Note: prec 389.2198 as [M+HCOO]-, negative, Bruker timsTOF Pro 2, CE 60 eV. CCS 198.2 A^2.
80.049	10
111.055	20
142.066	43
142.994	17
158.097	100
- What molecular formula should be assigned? C19H28N4O2
- What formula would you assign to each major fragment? 158.097 C11H12N-; 142.066 C10H8N-; 111.055 C5H7N2O-
- Can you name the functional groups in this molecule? urea; benzene ring; pyrrolidine
- Write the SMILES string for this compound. CCNC(=O)N1CCC(NC(=O)N2Cc3ccccc3C(C)(C)C2)C1
